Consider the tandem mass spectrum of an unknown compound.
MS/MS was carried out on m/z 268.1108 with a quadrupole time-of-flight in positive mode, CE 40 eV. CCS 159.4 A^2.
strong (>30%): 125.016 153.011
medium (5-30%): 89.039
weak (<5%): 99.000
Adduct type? [M+H]+. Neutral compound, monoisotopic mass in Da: 267.1026. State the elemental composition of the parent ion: C14H19ClNO2+. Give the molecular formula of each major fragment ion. 153.011 C8H6ClO+; 125.016 C7H6Cl+; 89.039 C7H5+. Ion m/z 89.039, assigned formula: C7H5+. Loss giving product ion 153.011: C6H13NO. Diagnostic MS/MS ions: 125.016 = chlorobenzyl. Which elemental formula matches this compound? C14H18ClNO2. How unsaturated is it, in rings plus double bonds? 6. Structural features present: amide; benzene ring; aryl chloride. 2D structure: Cc1c(Cl)cccc1C(=O)NC(C)C1CCOC1.
